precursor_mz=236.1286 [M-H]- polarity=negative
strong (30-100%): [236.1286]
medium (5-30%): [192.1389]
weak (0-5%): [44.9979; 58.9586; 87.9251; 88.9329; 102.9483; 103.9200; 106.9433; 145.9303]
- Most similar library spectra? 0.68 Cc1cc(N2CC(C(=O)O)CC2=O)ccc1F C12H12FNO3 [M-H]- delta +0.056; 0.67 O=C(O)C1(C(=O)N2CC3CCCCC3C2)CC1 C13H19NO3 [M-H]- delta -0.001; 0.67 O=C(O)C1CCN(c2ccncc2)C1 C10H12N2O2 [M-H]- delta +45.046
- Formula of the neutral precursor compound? C13H19NO3
- Write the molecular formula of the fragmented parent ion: C13H18NO3-
- Candidate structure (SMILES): O=C(O)CNC(=O)C12CC3CC(CC(C3)C1)C2
- Which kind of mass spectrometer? Orbitrap ID-X, MSn scans merged into one pseudo-MS2
- CE: merged NCE 20/40/45/60
